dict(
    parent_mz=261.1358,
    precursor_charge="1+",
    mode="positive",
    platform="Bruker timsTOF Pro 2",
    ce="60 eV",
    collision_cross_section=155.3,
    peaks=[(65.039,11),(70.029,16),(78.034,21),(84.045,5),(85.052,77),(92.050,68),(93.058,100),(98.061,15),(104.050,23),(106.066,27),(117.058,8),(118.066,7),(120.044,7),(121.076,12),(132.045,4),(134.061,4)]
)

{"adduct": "[M+H]+", "formula": "C13H16N4O2", "smiles": "Cc1noc(C2COCCN2Cc2ccccn2)n1"}
